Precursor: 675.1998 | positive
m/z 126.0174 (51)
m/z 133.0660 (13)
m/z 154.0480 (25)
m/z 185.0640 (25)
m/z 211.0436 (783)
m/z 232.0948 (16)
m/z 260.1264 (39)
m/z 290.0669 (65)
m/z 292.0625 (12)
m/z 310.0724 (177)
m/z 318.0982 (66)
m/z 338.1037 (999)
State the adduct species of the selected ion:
[2M+H]+
Elemental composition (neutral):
C14H18F3NO3S
Elemental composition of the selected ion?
C28H37F6N2O6S2+
Tentative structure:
CCc1ccc(C(=O)N(CC)CC(F)(F)F)cc1S(C)(=O)=O
Which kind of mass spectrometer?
Bruker timsTOF Pro 2
Energy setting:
60 eV
Collision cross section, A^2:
234.3
